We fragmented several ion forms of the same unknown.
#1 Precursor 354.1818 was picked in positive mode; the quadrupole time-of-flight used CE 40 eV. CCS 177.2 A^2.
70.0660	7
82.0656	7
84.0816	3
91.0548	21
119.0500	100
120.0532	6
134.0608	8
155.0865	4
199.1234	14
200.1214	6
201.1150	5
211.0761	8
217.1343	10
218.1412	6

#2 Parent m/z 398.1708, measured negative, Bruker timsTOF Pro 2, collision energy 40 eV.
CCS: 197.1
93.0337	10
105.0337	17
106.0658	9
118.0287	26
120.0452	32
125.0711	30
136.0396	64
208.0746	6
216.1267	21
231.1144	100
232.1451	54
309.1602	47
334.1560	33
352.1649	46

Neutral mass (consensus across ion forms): 353.1745 from 354.1818 as [M+H]+; 353.1726 from 398.1708 as [M+HCOO]-
- Predicted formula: C20H23N3O3
- Label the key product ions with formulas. from the [M+HCOO]- precursor, 352.1649 C20H22N3O3-; 334.1560 C20H20N3O2-; 309.1602 C19H21N2O2-; 231.1144 C13H15N2O2-; 136.0396 C7H6NO2-
- Identify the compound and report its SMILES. NCC1CCCN1C(=O)c1cccc(COc2ccccc2C(N)=O)c1
